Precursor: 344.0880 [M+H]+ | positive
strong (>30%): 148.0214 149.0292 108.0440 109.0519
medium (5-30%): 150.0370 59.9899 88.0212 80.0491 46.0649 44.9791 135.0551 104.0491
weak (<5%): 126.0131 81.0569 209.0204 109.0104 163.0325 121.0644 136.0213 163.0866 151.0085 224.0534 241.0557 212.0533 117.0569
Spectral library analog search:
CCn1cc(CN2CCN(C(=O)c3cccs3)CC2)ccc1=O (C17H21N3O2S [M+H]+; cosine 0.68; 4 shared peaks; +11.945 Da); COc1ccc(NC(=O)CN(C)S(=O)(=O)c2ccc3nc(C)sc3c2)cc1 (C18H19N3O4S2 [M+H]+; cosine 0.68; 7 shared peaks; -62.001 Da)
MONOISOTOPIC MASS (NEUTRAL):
343.0813
Candidate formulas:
C17H17N3OS2 (-1.7 ppm), C9H19ClFN7S2 (-2.5 ppm), C19H18ClNOS (+2.8 ppm); 45 CHNOPSFCl formulas within 5 ppm
Formula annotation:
C17H17N3OS2
Annotate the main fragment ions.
150.0370 C8H8NS+, 149.0292 C8H7NS+, 148.0214 C8H6NS+, 109.0519 C6H7NO+, 108.0440 C6H6NO+
Substructure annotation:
aniline nitrogen; benzene ring; thiazole
Resolved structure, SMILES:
CCNC(=S)Nc1ccc(OCc2nc3ccccc3s2)cc1
MS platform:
Orbitrap ID-X
CE:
NCE 60%
